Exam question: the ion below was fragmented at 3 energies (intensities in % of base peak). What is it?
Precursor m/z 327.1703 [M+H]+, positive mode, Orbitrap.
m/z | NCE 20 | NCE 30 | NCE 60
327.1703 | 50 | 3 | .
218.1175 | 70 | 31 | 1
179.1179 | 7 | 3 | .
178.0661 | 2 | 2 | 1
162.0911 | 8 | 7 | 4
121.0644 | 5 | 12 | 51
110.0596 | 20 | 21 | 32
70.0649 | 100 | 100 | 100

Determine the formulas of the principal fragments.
218.1175 C13H16NO2+, 121.0644 C8H9O+, 110.0596 C6H8NO+, 70.0649 C4H8N+
Formula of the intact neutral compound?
C19H22N2O3
Suggested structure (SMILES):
COc1ccc(CC(=O)N2CCC(Oc3ccc(C)cn3)C2)cc1
